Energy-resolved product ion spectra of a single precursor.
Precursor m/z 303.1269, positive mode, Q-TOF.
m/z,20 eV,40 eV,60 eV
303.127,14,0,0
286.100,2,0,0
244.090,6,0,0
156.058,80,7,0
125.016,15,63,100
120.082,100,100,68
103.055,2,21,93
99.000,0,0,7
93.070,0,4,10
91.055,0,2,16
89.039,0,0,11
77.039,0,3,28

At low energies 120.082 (C8H10N+) dominates the spectrum; 125.016 (C7H6Cl+) does so at high energies.
{"adduct": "[M+H]+", "fragments": "156.058 C8H11ClN+, 125.016 C7H6Cl+, 120.082 C8H10N+, 103.055 C8H7+, 91.055 C7H7+, 89.039 C7H5+, 77.039 C6H5+", "formula": "C17H19ClN2O", "smiles": "CN(Cc1cccc(Cl)c1)C(=O)C(N)Cc1ccccc1"}
